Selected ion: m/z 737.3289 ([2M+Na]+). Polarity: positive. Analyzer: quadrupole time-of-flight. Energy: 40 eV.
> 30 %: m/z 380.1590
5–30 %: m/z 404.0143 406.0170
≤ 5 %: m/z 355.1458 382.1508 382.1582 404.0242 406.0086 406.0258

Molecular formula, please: C19H23N3O4. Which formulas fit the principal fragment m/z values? 380.1590 C19H23N3NaO4+. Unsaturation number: 10.
